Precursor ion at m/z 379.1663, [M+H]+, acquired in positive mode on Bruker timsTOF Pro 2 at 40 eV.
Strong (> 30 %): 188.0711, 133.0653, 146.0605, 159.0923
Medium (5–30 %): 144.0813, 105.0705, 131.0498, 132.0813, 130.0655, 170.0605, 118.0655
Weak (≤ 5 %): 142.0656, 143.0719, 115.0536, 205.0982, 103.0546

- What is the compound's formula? C22H22N2O4
- Write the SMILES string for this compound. O=C(CC1CCOc2ccccc21)NC(Cc1c[nH]c2ccccc12)C(=O)O
- Identified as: 2-[2-(3,4-dihydro-2H-1-benzopyran-4-yl)acetamido]-3-(1H-indol-3-yl)propanoic acid
